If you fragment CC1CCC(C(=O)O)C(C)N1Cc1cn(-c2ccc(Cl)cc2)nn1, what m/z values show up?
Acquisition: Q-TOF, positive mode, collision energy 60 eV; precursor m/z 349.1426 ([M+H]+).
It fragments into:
74.0159 4
75.0232 14
77.0390 14
95.0861 7
101.0392 65
102.0450 47
111.0002 11
112.1128 7
127.0423 4
128.0504 100
129.0572 88
131.0736 4
137.0159 3
162.0117 7
164.0274 52
170.1184 19
Ion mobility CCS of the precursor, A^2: 185.5
